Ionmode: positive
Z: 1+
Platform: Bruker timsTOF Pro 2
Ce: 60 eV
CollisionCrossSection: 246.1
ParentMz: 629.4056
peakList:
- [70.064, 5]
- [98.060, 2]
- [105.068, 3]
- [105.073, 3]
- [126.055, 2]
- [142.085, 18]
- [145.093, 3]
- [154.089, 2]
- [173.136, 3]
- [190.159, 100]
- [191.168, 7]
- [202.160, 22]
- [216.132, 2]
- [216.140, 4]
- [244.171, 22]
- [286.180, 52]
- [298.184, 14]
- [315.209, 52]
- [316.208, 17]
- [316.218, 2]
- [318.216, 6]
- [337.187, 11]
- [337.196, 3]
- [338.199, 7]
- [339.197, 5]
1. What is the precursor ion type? [2M+H]+
2. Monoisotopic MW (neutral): 314.1994
3. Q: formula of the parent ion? C38H53N4O4+
4. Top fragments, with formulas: 286.180 C18H24NO2+; 244.171 C16H22NO+; 202.160 C14H20N+; 190.159 C13H20N+; 142.085 C7H12NO2+
5. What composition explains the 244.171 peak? C16H22NO+
6. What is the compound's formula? C19H26N2O2
7. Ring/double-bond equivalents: 8
8. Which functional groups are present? amide, lactam, benzene ring, piperidine
9. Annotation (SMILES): Cc1ccc(CC2CCCN(C(=O)C3CCC(=O)NC3)C2)cc1
